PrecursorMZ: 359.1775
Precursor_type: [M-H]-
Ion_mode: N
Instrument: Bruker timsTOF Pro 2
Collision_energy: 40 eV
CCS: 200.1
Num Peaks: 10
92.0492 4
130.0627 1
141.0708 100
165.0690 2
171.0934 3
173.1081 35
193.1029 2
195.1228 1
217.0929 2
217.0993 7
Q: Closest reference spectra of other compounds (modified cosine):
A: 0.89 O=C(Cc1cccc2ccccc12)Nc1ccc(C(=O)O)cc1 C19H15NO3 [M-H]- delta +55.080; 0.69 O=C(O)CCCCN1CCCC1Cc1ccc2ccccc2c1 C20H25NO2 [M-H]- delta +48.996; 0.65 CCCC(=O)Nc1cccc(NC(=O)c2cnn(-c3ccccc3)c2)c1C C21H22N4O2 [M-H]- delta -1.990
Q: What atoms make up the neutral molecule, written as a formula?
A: C23H24N2O2
Q: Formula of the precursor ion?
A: C23H23N2O2-
Q: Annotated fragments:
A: 217.0993 C12H13N2O2-, 173.1081 C11H13N2-, 141.0708 C11H9-
Q: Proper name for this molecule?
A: 2-({2-methyl-2-[(naphthalen-1-yl)methyl]pyrrolidin-1-yl}methyl)pyridine-3-carboxylic acid
Q: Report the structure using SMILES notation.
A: CC1(Cc2cccc3ccccc23)CCCN1Cc1ncccc1C(=O)O
